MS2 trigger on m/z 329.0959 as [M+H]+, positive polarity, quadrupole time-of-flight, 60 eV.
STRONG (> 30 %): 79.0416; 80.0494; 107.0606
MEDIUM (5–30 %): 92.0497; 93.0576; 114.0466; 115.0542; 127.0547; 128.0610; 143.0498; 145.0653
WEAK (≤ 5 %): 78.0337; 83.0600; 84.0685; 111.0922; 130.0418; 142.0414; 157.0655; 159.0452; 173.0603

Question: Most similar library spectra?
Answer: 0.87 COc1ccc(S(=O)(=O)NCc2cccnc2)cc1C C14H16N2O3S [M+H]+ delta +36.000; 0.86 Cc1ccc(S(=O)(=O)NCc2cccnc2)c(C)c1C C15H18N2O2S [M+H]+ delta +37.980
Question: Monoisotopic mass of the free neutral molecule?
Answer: 328.0882
Question: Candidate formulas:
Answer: C17H16N2O3S (+1.4 ppm), C8H15F2N6O4P (+7.9 ppm), C11H21ClN2O5S (+8.1 ppm); 77 CHNOPSFCl formulas within 10 ppm
Question: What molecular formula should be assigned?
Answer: C17H16N2O3S
Question: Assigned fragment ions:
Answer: 107.0606 C6H7N2+, 80.0494 C5H6N+, 79.0416 C5H5N+
Question: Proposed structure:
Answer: COc1ccc(S(=O)(=O)NCc2cccnc2)c2ccccc12
